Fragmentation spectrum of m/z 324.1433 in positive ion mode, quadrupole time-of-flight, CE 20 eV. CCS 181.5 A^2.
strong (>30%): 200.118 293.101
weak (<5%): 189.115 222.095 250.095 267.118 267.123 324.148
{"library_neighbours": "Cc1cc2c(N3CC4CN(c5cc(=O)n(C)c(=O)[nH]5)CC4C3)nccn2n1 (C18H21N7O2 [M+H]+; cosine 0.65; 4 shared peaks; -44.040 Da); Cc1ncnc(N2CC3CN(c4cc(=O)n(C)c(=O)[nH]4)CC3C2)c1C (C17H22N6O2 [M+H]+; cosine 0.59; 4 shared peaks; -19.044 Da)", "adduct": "[M+Na]+", "formula": "C15H19N5O2", "fragments": "293.101 C14H14N4NaO2+, 250.095 C13H13N3NaO+, 200.118 C12H14N3+", "groups": "amide, imide, tertiary amine, urea, benzene ring, pyrimidine", "smiles": "CNC(=O)NC(=O)CN(C)Cc1nc(C)c2ccccc2n1"}
